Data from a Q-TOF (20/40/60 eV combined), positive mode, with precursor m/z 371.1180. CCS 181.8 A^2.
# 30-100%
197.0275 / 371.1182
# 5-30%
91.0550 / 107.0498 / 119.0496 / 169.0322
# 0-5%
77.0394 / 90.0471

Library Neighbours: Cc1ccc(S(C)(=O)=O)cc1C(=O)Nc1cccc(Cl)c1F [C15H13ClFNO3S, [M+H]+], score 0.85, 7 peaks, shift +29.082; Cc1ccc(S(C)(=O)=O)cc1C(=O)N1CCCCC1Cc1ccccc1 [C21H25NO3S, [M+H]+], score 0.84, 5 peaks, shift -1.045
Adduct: [M+H]+
Neutral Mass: 370.1100
Formula: C18H18N4O3S
Precursor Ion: C18H19N4O3S+
Diagnostic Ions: 77.0394 = phenyl
Groups: amide, sulfone, benzene ring
Smiles: Cc1nc(-c2cccc(NC(=O)c3cc(S(C)(=O)=O)ccc3C)c2)n[nH]1
